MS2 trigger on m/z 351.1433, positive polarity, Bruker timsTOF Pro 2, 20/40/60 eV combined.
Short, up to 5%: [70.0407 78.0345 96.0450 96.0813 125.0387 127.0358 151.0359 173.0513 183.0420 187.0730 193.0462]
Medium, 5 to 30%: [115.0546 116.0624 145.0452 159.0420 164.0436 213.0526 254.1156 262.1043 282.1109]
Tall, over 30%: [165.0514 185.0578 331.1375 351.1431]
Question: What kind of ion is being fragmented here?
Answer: [M+H]+
Question: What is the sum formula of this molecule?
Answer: C17H17F3N4O
Question: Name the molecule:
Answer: 1-(1-{1-[4-(trifluoromethyl)phenyl]cyclopropanecarbonyl}pyrrolidin-3-yl)-1H-1,2,4-triazole
Question: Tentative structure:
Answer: O=C(N1CCC(n2cncn2)C1)C1(c2ccc(C(F)(F)F)cc2)CC1
